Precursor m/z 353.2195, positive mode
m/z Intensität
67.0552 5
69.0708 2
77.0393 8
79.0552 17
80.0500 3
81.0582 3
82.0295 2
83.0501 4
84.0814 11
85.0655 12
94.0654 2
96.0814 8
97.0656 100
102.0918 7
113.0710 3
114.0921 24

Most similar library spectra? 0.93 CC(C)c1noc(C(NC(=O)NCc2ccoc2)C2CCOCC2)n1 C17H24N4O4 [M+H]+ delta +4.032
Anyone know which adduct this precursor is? [M+H]+
What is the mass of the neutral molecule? 352.2111
Possible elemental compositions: C17H28N4O4 (+3.3 ppm), C15H25FN8O (-3.7 ppm), C16H32O8 (+7.1 ppm); 29 CHNOPSFCl formulas within 10 ppm
Provide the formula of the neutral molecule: C17H28N4O4
Substructures: urea
Structure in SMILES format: CC(C)c1noc(C(NC(=O)NCC2CCCO2)C2CCOCC2)n1
Instrument: Bruker timsTOF Pro 2
Collision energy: 60 eV
Collision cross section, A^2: 186.0
